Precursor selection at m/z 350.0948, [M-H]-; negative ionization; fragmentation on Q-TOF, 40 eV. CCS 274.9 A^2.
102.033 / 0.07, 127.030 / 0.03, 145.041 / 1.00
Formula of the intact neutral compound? C19H14FN3O3. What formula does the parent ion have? C19H13FN3O3-. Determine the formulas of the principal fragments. 145.041 C8H5N2O-, 127.030 C8H3N2-. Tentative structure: Cc1c(CNC(=O)c2n[nH]c(=O)c3ccccc23)oc2ccc(F)cc12.
